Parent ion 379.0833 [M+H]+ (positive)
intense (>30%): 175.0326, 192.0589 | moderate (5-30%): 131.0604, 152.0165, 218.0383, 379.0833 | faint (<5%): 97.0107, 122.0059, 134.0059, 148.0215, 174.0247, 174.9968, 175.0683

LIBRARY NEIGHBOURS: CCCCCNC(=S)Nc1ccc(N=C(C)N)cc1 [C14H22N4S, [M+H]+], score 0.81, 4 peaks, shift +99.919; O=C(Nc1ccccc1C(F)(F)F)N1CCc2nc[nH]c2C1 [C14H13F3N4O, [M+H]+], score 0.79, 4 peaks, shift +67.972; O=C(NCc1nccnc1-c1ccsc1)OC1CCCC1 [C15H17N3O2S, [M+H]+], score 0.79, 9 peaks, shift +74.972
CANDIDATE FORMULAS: C17H13F3N4OS (-0.5 ppm), C17H19ClF3O2P (-0.8 ppm), C21H18Cl2F2 (+1.7 ppm), C22H18O2S2 (+3.2 ppm); 83 CHNOPSFCl formulas within 5 ppm
FORMULA: C17H13F3N4OS
FRAGMENTS: 218.0383 C10H8N3OS+, 192.0589 C9H10N3S+, 175.0326 C9H7N2S+
SMILES: c1sccc1-c1nccnc1CNC(=O)Nc1ccc(C(F)(F)F)cc1
INSTRUMENT: Orbitrap ID-X
COLLISION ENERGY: NCE 15/20/60 merged
